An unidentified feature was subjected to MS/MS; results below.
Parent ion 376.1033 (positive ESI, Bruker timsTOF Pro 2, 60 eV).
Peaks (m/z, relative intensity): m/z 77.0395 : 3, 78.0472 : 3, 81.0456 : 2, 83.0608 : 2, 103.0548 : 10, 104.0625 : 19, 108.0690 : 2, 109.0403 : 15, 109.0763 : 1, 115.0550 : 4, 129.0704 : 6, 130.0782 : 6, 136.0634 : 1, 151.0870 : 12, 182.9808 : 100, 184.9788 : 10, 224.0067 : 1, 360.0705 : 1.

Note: [M+H]+ assumed; M = 376.1033 - 1.0073 = 375.0960 Da.
The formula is C18H22BrN3O (+3.7 ppm, RDBE 9).
Key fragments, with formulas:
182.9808 C8H8Br+, loss of C10H15N3O
151.0870 C8H11N2O+, loss of C10H12BrN
109.0403 C5H5N2O+, loss of C13H18BrN
104.0625 C8H8+, loss of C10H15BrN3O
103.0548 C8H7+, loss of C10H16BrN3O
These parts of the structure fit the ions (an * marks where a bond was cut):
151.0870 *C(=O)c1cc(C(C)C)nn1C
109.0403 *C(=O)c1cc(*)nn1C
The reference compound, CC(C)c1cc(C(=O)N2CCCc3c(Br)cccc3C2)n(C)n1, has the formula C18H22BrN3O.
